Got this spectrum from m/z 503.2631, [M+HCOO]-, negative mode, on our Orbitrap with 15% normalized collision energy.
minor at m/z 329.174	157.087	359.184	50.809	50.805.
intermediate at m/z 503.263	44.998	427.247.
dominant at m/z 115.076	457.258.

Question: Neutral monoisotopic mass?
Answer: 458.2668
Question: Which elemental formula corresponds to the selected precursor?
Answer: C28H39O8-
Question: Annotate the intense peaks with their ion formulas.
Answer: 457.258 C27H37O6-; 115.076 C6H11O2-; 44.998 CHO2-
Question: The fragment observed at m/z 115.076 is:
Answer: C6H11O2-
Question: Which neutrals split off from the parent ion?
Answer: CH2O2 (formic acid from the adduct) to 457.258
Question: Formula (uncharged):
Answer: C27H38O6
Question: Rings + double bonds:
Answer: 9
Question: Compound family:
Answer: Steroids and steroid derivatives / Pregnane steroids
Question: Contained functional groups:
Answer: ester, ketone, alcohol, steroid-type tetracycle
Question: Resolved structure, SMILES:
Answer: CC(C)(C)CC(=O)OCC(=O)C1(O)CCC2C3CCC4=CC(=O)C=CC4(C)C3C(O)CC21C
Question: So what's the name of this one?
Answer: prednisolone tebutate
